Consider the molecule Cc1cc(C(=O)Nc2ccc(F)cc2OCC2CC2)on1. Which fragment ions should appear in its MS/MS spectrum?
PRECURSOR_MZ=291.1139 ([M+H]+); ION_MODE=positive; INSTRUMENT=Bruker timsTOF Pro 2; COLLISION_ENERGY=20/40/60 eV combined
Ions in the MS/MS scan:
82.0290 24
98.0403 47
110.0238 46
126.0354 26
231.0566 22
237.0672 100
249.0674 14
291.1142 73
Ion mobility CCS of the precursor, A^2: 168.4
